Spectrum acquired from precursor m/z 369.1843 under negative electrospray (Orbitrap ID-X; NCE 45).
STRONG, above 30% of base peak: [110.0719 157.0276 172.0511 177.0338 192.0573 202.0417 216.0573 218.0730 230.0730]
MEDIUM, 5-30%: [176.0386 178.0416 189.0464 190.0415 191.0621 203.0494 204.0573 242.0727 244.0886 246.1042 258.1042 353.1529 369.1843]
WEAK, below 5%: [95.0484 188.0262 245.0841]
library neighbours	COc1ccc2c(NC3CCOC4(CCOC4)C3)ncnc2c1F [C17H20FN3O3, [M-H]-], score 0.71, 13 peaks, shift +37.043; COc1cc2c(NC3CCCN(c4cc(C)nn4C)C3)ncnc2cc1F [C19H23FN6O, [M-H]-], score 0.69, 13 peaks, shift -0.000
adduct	[M-H]-
formula	C19H23FN6O
fragments	353.1529 C18H18FN6O-, 230.0730 C12H9FN3O-, 218.0730 C11H9FN3O-, 202.0417 C10H5FN3O-, 192.0573 C9H7FN3O-, 191.0621 C10H8FN2O-, 172.0511 C9H6N3O-, 110.0719 C5H8N3-
groups	methoxy, benzene ring, piperidine, pyrazole, pyrimidine, aryl fluoride
name	N-[1-(1,3-dimethyl-1H-pyrazol-5-yl)piperidin-3-yl]-8-fluoro-7-methoxyquinazolin-4-amine
smiles	COc1ccc2c(NC3CCCN(c4cc(C)nn4C)C3)ncnc2c1F
